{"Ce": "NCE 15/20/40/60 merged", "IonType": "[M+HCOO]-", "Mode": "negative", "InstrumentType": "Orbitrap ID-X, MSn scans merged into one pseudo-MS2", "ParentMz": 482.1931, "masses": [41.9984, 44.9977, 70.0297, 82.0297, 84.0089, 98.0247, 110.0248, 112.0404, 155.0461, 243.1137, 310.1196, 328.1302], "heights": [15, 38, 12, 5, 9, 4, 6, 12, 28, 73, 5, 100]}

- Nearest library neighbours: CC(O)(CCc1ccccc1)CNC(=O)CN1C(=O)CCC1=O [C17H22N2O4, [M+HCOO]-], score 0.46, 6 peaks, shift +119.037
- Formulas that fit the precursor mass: C24H27N3O5 (-0.4 ppm), C25H23N7O (-3.5 ppm), C20H34F2NO3PS (-3.7 ppm), C23H30F2NO3P (+4.0 ppm); 69 CHNOPSFCl formulas within 5 ppm
- State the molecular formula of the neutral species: C24H27N3O5
- Any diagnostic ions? 41.9984 = cyanate
- Annotated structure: O=C(NCC(=O)N1CCc2ccccc2C1)C1CC(O)CN1C(=O)OCc1ccccc1
